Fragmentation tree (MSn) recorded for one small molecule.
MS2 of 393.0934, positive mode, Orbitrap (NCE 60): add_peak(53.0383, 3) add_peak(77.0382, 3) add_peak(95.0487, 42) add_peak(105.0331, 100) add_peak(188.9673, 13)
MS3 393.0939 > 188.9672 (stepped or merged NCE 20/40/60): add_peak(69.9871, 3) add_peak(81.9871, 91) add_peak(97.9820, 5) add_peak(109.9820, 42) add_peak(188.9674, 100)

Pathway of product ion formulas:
C18H21N2O4S2+ -(C12H16N2O)-> C6H5O3S2+
Q: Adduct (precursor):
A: [M+H]+
Q: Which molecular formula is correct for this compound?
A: C18H20N2O4S2
Q: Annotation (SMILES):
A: CS(=O)(=O)c1csc(C(=O)N2CCC(NC(=O)c3ccccc3)CC2)c1
